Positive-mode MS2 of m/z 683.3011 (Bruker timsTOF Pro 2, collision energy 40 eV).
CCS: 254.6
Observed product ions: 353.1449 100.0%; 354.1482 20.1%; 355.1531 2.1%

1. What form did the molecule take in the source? [2M+Na]+
2. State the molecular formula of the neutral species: C16H21F3N2O2
3. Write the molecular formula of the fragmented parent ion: C32H42F6N4NaO4+
